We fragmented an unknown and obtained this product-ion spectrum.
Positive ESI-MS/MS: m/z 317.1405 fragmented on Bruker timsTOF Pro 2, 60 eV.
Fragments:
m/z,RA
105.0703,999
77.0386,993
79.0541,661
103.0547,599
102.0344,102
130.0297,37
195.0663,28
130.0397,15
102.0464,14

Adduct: [M+H]+
Neutral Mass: 316.1324
Precursor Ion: C19H17N4O+
Fragments: 105.0703 C8H9+, 103.0547 C8H7+, 102.0344 C7H4N+, 79.0541 C6H7+, 77.0386 C6H5+
Diagnostic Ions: 77.0386 = phenyl
Formula: C19H16N4O
Rdbe: 14
Groups: amide, nitrile, benzene ring, pyrazole
Smiles: C(=O)(Nc1ccnn1CCc1ccccc1)c1ccc(C#N)cc1
